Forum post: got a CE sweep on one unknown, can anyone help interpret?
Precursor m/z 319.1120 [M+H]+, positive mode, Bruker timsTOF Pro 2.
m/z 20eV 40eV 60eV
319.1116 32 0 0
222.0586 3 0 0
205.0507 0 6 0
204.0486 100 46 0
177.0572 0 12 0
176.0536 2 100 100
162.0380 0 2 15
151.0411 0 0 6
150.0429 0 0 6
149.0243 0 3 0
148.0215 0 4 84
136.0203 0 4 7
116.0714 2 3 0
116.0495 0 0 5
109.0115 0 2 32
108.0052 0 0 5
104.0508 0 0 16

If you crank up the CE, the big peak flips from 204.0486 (C11H10NOS+) to 176.0536 (C10H10NS+).
Fragmentation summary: 204.0486 C11H10NOS+; 176.0536 C10H10NS+; 162.0380 C9H8NS+; 148.0215 C8H6NS+; 104.0508 C7H6N+
Best-fit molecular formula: C16H18N2O3S
State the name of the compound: 1-[4-(1,3-benzothiazol-2-yl)butanoyl]pyrrolidine-2-carboxylic acid
Resolved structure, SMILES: O=C(O)C1CCCN1C(=O)CCCc1nc2ccccc2s1
